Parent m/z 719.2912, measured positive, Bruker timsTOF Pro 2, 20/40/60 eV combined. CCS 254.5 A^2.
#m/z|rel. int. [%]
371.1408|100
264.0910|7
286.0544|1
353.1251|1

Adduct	[2M+Na]+
Formula	C18H24N2O3S
Precursor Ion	C36H48N4NaO6S2+
